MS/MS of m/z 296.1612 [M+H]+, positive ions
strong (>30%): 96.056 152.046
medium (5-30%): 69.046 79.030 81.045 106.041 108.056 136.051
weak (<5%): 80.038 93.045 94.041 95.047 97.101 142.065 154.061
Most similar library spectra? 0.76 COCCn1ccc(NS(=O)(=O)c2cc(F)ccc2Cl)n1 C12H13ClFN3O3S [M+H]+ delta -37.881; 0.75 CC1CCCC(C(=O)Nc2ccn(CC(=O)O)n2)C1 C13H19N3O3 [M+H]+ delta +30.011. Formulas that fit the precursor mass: C7H18F5N7 (-1.6 ppm), C14H21N3O4 (+2.4 ppm), C12H23F2N3OS (+3.2 ppm), C9H22ClN7O2 (+5.3 ppm); 20 CHNOPSFCl formulas within 10 ppm. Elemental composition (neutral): C14H21N3O4. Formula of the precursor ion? C14H22N3O4+. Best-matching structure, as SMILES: CC1CCCC(OCC(=O)Nc2ccn(CC(=O)O)n2)C1. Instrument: Bruker timsTOF Pro 2. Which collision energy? 60 eV. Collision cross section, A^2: 178.8.
